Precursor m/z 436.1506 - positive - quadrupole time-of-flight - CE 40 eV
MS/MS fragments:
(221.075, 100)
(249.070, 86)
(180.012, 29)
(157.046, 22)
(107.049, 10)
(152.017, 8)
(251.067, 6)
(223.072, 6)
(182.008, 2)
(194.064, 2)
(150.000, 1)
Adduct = [M+H]+
Neutral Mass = 435.1428
Precursor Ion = C21H24F2N3O3S+
Fragments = 180.012 C8H6NO2S+, 157.046 C8H7F2O+, 107.049 C7H7O+
Formula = C21H23F2N3O3S
Rdbe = 11
Smiles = CN(Cc1ccc(OC(F)F)cc1)C(=O)CSc1ccc(C(=O)N2CCCC2)cn1
